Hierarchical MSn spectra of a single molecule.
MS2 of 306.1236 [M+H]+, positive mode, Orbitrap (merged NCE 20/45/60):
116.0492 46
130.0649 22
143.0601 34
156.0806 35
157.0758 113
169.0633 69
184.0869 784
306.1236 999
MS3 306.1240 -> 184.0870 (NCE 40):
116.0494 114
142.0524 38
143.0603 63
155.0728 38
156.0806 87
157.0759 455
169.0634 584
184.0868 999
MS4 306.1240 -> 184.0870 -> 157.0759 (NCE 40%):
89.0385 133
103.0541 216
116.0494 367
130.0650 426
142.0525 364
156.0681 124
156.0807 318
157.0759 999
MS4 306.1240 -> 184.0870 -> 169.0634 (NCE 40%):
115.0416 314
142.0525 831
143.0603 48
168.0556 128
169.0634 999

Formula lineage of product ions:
C18H16N3O2+ -(C7H6O2)-> C11H10N3+ -(CHN)-> C10H9N2+
C18H16N3O2+ -(C7H6O2)-> C11H10N3+ -(CH3)-> C10H7N3+
{"formula": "C18H15N3O2", "smiles": "Cc1cc2n(n1)C(c1ccc3c(c1)OCO3)Nc1ccccc1-2", "name": "5-Benzo[1,3]dioxol-5-yl-2-methyl-5,6-dihydro-pyrazolo[1,5-c]quinazoline"}
